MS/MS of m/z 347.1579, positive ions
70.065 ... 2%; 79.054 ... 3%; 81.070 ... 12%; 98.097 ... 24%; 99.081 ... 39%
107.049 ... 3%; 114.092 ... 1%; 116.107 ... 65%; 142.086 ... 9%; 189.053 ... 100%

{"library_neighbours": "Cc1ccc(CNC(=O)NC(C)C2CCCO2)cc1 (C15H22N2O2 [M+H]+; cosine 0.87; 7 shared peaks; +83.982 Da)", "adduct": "[M+H]+", "formula": "C16H21F3N2O3", "fragments": "189.053 C9H8F3O+; 142.086 C7H12NO2+; 116.107 C6H14NO+; 107.049 C7H7O+; 99.081 C6H11O+; 98.097 C6H12N+; 81.070 C6H9+", "smiles": "c1cc(CNC(=O)N2CCCC2(C)CO)ccc1OCC(F)(F)F", "instrument": "Bruker timsTOF Pro 2", "collision_energy": "40 eV", "ccs": "186.3"}
